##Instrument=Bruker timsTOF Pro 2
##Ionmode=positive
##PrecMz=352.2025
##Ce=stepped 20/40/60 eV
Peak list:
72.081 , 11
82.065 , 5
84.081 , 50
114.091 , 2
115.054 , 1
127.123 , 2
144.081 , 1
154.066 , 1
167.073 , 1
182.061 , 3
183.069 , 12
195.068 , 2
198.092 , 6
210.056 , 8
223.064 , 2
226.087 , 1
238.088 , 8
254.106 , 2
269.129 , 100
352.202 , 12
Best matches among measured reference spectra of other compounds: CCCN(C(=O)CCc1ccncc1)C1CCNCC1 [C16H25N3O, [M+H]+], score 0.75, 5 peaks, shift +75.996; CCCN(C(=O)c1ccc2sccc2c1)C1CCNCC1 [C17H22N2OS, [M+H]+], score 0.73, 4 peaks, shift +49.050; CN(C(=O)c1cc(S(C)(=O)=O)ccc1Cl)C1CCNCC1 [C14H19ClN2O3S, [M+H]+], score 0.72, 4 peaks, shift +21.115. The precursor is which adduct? [M+H]+. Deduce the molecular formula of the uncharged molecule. C21H25N3O2. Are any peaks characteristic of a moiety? 84.081 = tetrahydropyridinium (piperidine type). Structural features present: methoxy, secondary amine, tertiary amine, benzene ring, piperidine. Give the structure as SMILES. c12ccccc1ccc(OC)c2-c1cc(CN(C)C2CCNCC2)on1.
